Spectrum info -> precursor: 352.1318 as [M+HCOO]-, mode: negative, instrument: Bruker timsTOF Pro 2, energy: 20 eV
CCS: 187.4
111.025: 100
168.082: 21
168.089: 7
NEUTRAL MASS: 307.1332
FORMULA: C15H18FN3O3
RDBE: 8
SMILES: Cc1cc(CNC(=O)NCC(C)Oc2cccc(F)c2)no1
